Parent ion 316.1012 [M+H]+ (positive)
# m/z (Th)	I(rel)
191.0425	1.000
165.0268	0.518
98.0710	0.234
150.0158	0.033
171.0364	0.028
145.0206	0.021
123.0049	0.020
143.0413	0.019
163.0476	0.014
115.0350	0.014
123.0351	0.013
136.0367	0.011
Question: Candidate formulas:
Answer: C14H18FNO4S (-0.4 ppm), C12H12F3N5O2 (-1.2 ppm), C7H13ClF3N9 (+1.5 ppm), C9H19ClFN5O2S (+2.3 ppm), C9H13F4N5O3 (-4.9 ppm); 23 CHNOPSFCl formulas within 5 ppm
Question: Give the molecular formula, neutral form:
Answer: C12H12F3N5O2
Question: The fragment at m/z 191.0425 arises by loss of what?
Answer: C5H7N3O
Question: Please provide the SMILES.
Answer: Cc1cc(NC(=O)C(C)n2nc(C(F)(F)F)ccc2=O)n[nH]1
Question: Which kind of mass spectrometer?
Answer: Orbitrap ID-X
Question: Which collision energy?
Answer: NCE 60
